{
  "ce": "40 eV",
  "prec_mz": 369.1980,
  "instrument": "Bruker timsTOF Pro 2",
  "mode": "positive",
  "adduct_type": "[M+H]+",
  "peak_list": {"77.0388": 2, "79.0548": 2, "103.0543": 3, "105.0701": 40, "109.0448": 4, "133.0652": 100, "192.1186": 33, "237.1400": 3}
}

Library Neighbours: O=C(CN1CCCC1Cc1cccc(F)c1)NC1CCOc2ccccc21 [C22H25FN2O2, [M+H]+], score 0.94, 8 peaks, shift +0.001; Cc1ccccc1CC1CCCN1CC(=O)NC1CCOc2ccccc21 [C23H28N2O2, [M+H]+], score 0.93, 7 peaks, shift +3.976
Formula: C22H25FN2O2
Smiles: O=C(CN1CCCC1Cc1ccc(F)cc1)NC1CCOc2ccccc21
